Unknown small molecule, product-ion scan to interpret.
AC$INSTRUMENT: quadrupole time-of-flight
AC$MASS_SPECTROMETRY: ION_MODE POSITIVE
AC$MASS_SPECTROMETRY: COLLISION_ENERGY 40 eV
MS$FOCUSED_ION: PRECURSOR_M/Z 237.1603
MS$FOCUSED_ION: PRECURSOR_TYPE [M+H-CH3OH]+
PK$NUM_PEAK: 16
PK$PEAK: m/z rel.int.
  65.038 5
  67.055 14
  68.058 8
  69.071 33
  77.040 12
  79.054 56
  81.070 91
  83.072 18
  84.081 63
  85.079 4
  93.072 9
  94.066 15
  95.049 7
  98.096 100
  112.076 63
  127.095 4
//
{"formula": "C14H24N2O3", "smiles": "COC(C1CC1)C(C)NC(=O)C1CCCCC(=O)N1"}
